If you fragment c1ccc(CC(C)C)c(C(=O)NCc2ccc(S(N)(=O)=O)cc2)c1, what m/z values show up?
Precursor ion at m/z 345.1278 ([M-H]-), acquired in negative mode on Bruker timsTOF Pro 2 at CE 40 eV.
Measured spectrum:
BIG PEAKS: 156.0126 [C6H6NO2S-], 183.0234 [C7H7N2O2S-], 211.0188, 345.1279 [C18H21N2O3S-]
MID-SIZE PEAKS: 79.9812 [H2NO2S-], 92.0500 [C6H6N-], 119.0611, 176.1081 [C11H14NO-]
CCS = 192.3
